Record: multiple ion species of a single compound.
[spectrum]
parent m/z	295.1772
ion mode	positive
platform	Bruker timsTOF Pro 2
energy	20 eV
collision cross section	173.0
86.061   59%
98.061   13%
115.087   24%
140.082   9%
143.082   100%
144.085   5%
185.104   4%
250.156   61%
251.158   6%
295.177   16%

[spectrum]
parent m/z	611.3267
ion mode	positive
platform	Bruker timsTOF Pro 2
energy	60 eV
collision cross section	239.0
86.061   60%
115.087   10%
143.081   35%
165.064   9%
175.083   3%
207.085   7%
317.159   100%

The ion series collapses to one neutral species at 294.1699 from 295.1772 as [M+H]+; 294.1687 from 611.3267 as [2M+Na]+.
1. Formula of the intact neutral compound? C14H22N4O3
2. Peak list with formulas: from the [2M+Na]+ precursor, 317.159 C14H22N4NaO3+; 165.064 C6H10N2NaO2+; 143.081 C6H11N2O2+; 115.087 C5H11N2O+; 86.061 C4H8NO+
3. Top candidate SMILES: NC(=O)C1COCCN1Cc1noc(C2CCCCC2)n1
